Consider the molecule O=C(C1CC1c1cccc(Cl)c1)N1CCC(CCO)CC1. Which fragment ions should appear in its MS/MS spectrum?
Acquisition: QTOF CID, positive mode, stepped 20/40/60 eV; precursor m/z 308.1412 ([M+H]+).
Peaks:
# Strong [over 30%]
308.1418 [C17H23ClNO2+]	144.0581	130.1237 [C7H16NO+]	115.0552 [C9H7+]
# Medium [5 to 30%]
116.0628 [C9H8+]	179.0270 [C10H8ClO+]	156.1031 [C8H14NO2+]	151.0322 [C9H8Cl+]	125.0163 [C7H6Cl+]	161.0164 [C10H6Cl+]
CCS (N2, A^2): 177.9
